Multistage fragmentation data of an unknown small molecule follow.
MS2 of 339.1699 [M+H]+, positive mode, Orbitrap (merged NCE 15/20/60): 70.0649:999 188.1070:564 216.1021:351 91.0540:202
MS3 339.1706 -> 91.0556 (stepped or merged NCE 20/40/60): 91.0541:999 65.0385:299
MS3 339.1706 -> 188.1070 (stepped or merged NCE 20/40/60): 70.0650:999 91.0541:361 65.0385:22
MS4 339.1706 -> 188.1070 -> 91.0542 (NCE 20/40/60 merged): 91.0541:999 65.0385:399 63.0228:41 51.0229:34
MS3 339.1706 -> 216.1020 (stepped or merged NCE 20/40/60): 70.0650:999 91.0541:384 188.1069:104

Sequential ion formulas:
C20H23N2O3+ -(C8H9NO2)-> C12H14NO+ -(C5H7NO)-> C7H7+
C20H23N2O3+ -(C7H9NO)-> C13H14NO2+
{"formula": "C20H22N2O3", "smiles": "Cc1ccc(NC(=O)C2CCCN2C(=O)Cc2ccccc2)c(O)c1"}
